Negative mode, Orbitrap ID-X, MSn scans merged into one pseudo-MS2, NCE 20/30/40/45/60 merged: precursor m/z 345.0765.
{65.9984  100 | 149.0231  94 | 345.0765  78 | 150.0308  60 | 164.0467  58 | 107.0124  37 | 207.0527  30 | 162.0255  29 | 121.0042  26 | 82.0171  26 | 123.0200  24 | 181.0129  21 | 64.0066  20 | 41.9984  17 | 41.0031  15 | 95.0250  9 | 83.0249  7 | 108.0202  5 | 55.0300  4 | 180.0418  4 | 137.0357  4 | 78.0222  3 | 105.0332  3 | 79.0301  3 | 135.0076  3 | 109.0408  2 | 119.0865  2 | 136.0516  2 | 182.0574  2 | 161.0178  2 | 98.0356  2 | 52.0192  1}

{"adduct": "[M-H]-", "neutral_mass": "346.0833", "candidate_formulas": "C10H18F3N4O2PS (-0.7 ppm), C16H15ClN4O3 (+1.5 ppm), C14H11FN6O4 (+3.5 ppm), C12H23ClO7S (-4.4 ppm); 54 CHNOPSFCl formulas within 5 ppm", "formula": "C16H15ClN4O3", "precursor_ion": "C16H14ClN4O3-", "fragments": "207.0527 C8H7N4O3-, 164.0467 C7H6N3O2-, 150.0308 C6H4N3O2-", "diagnostic_ions": "41.9984 = cyanate", "smiles": "Cc1noc2ncn(CC(=O)NCCc3ccccc3Cl)c(=O)c12", "name": "N-[2-(2-CHLOROPHENYL)ETHYL]-2-{3-METHYL-4-OXO-4H,5H-[1,2]OXAZOLO[5,4-D]PYRIMIDIN-5-YL}ACETAMIDE"}
